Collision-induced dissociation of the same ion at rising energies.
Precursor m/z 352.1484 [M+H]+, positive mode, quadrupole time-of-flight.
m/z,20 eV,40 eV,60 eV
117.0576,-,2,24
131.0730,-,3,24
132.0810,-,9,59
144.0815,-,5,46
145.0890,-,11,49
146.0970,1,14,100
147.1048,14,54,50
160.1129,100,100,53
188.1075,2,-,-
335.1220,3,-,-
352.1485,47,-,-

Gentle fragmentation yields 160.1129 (C11H14N+) as the main ion, while stronger fragmentation makes 146.0970 (C10H12N+) the main ion.
formula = C20H21N3OS
smiles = Cc1ccc2c(c1)CCCN2CC(=O)Nc1sc2c(c1C#N)CCC2
